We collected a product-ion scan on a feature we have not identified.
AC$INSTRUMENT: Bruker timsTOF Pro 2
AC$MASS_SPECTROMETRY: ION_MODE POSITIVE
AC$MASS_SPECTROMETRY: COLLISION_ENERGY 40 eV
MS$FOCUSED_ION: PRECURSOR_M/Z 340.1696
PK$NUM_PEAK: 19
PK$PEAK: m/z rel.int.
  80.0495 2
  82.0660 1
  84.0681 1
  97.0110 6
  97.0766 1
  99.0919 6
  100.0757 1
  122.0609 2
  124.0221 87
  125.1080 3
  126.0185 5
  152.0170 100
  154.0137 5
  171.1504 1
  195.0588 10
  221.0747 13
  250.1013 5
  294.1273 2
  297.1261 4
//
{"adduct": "[M+H]+", "fragments": "221.0747 C11H13N2OS+; 152.0170 C7H6NOS+; 124.0221 C6H6NS+", "formula": "C16H25N3O3S", "rdbe": "6", "smiles": "CCOCC(O)CN1CCN(C(=O)c2cnc(C3CC3)s2)CC1"}
